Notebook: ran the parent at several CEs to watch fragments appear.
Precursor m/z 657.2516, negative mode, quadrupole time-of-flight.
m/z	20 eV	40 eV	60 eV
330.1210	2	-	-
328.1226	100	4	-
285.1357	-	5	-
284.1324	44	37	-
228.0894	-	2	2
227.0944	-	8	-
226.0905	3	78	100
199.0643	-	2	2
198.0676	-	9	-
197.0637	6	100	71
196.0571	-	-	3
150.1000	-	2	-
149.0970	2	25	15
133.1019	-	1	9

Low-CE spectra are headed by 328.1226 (C15H22NO5S-); high-CE spectra are headed by 226.0905 (C11H16NO2S-).
adduct: [2M-H]-
fragments: 328.1226 C15H22NO5S-; 284.1324 C14H22NO3S-; 226.0905 C11H16NO2S-; 197.0637 C10H13O2S-; 149.0970 C10H13O-
formula: C15H23NO5S
smiles: c1(C)c(CC(=O)O)c(C)cc(C)c1S(=O)(=O)N(C)C(C)CO
